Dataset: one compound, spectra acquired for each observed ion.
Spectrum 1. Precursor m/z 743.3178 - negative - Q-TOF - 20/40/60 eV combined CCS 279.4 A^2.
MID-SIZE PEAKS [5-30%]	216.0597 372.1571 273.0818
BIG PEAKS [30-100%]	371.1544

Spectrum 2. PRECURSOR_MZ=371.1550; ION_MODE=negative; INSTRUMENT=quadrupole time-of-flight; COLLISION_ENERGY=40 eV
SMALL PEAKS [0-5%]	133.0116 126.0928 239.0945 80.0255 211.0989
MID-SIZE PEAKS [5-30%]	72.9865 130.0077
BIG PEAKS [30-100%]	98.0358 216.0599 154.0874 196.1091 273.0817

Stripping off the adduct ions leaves 372.1625 from 743.3178 as [2M-H]-; 372.1623 from 371.1550 as [M-H]-.
Question: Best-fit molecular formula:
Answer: C19H24N4O2S
Question: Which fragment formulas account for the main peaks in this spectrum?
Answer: from the [2M-H]- precursor, 371.1544 C19H23N4O2S-, 273.0818 C13H13N4OS-
Question: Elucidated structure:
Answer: CC(C)CCC(=O)NCC(=O)Nc1nnc(C2(c3ccccc3)CC2)s1
